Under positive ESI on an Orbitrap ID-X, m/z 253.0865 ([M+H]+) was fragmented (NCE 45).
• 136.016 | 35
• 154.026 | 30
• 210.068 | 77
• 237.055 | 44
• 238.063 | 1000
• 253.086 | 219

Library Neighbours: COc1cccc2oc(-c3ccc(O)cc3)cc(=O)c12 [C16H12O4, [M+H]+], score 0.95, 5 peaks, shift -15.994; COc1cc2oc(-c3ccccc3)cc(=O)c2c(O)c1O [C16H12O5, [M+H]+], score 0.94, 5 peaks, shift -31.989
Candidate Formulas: C8H14ClFN4O2 (+1.2 ppm), C16H12O3 (+2.3 ppm), C6H10F2N6O3 (+3.9 ppm), C6H13FN6O2S (-5.0 ppm); 13 CHNOPSFCl formulas within 5 ppm
Formula: C16H12O3
Precursor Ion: C16H13O3+
Fragments: 238.063 C15H10O3+; 237.055 C15H9O3+; 210.068 C14H10O2+
Class: Flavonoids / O-methylated flavonoids
Groups: methoxy, benzene ring
Name: 5-Methoxyflavone
Smiles: COc1cccc2oc(-c3ccccc3)cc(=O)c12
